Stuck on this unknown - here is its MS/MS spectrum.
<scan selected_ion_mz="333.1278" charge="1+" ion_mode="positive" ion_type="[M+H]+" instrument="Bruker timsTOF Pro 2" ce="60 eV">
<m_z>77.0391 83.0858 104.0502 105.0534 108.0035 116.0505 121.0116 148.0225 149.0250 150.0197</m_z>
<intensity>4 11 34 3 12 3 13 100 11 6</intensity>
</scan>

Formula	C17H20N2O3S
Name	(1,3-benzothiazol-2-yl)methyl 2-(cyclohexylformamido)acetate
Smiles	O=C(CNC(=O)C1CCCCC1)OCc1nc2ccccc2s1
